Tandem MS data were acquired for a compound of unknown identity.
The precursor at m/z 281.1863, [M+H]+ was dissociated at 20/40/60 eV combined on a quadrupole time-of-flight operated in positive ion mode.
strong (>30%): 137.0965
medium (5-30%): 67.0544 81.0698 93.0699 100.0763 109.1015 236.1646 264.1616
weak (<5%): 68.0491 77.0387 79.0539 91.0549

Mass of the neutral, [M+H]+ basis: 281.1863 - 1.0073 = 280.1790 Da
Note: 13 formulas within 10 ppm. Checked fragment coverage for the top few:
C15H24N2O3 +1.2 ppm, 100%
C8H24N8OS -1.3 ppm, 39%
C9H25N6O2P +4.9 ppm, 39%
C8H21FN8O2 +6.7 ppm, 88%
C13H21FN6 -7.7 ppm, 80%
Going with C15H24N2O3 here - most fragments fit it, +1.2 ppm off, RDBE 5.
Given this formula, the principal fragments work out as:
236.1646 C14H22NO2+, loss of formamide (or NH3 + CO) (CH3NO)
137.0965 C9H13O+, loss of C6H12N2O2
109.1015 C8H13+, loss of C7H12N2O3
100.0763 C5H10NO+, loss of C10H15NO2
93.0699 C7H9+, loss of C8H16N2O3
81.0698 C6H9+, loss of C9H16N2O3
67.0544 C5H7+, loss of C10H18N2O3
Fragment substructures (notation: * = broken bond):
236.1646 *C1CC(OC)CN1C(=O)C=C1CCC(C)CC1
137.0965 *C(=O)C=C1CCC(C)CC1
109.1015 *C=C1CCC(C)CC1
100.0763 *C1CC(OC)CN1*
The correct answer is (2S,4S)-4-methoxy-1-[2-(4-methylcyclohexylidene)acetyl]pyrrolidine-2-carboxamide, C15H24N2O3, SMILES COC1CC(C(N)=O)N(C(=O)C=C2CCC(C)CC2)C1.
